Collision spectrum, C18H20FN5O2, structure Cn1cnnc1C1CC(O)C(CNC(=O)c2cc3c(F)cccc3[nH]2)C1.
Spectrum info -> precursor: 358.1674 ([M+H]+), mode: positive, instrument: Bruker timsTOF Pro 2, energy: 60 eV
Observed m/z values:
m/z 162.0355 : 100 <C9H5FNO+>, 162.1029 : 77 <C9H12N3+>, 107.0294 : 76, 134.0405 : 75 <C8H5FN+>, 147.0794 : 34, 84.0556 : 30 <C3H6N3+>, 146.0717 : 27 <C8H8N3+>, 79.0541 : 25 <C6H7+>
